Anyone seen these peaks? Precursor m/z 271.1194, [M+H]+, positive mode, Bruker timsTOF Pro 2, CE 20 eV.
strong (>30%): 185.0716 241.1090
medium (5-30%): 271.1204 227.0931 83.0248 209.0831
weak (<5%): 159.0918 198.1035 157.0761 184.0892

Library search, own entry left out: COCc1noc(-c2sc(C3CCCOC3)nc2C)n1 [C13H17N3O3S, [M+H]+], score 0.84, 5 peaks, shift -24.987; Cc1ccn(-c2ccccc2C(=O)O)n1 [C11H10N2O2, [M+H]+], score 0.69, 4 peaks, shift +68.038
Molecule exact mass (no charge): 270.1117
Elemental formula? C14H14N4O2
Which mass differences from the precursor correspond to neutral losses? CH2O (formaldehyde) to 241.1090
Candidate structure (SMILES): n1oc(-c2cc(C)n(-c3ccccc3)n2)nc1COC
What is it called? 3-(methoxymethyl)-5-(5-methyl-1-phenyl-1H-pyrazol-3-yl)-1,2,4-oxadiazole
